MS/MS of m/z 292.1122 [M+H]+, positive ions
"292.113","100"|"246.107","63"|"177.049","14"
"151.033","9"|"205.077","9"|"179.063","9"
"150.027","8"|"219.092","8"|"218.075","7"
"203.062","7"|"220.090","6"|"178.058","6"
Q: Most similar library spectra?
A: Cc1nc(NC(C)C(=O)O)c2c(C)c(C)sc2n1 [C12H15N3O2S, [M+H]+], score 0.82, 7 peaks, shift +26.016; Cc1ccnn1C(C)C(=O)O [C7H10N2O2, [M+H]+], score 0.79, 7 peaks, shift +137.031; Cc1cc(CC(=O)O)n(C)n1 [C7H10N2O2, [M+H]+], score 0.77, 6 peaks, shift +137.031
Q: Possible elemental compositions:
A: C14H17N3O2S (+2.7 ppm), C19H14FNO (-3.5 ppm), C15H18NO3P (+8.6 ppm); 35 CHNOPSFCl formulas within 10 ppm
Q: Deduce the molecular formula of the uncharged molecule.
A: C14H17N3O2S
Q: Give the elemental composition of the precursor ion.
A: C14H18N3O2S+
Q: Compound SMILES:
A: Cc1nc(NC(C)C(=O)O)c2c3c(sc2n1)CCCC3
Q: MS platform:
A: Bruker timsTOF Pro 2
Q: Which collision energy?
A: 20/40/60 eV combined
Q: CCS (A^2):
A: 166.6
